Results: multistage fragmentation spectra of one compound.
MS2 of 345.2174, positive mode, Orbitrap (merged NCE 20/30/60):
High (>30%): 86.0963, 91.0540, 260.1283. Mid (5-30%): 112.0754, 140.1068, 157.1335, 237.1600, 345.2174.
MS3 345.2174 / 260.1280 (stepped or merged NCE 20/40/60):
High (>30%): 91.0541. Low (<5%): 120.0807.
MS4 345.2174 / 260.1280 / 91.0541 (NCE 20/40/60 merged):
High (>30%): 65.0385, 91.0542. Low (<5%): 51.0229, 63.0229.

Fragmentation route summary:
C20H29N2O3+, minus C5H11N gives C15H18NO3+, minus C8H11NO3 gives C7H7+
Question: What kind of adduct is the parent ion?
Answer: [M+H]+
Question: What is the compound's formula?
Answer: C20H28N2O3
Question: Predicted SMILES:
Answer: C1CCCN(C(=O)CCNC(=O)C2CC(OCc3ccccc3)C2)C1
